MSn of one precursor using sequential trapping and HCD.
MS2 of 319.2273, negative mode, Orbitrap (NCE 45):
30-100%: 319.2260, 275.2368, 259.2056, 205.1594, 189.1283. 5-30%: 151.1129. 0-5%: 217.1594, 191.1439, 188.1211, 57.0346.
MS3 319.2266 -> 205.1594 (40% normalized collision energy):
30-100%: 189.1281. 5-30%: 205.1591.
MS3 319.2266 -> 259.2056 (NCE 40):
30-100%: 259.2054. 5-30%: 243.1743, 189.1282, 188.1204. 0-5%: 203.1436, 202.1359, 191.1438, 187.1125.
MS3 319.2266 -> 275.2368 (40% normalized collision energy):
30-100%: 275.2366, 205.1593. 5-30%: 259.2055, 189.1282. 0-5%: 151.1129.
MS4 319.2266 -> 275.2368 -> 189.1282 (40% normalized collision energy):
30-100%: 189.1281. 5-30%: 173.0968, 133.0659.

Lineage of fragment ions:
C20H31O3- -(C6H10O2)-> C14H21O-
C20H31O3- -(C2H4O2)-> C18H27O-
C20H31O3- -(CO2)-> C19H31O- -(C6H14)-> C13H17O-
Adduct: [M-H]-
Formula: C20H32O3
Name: 6-Oxocativic acid
Smiles: CC1=CC(=O)C2C(C)(C)CCCC2(C)C1CCC(C)CC(=O)O
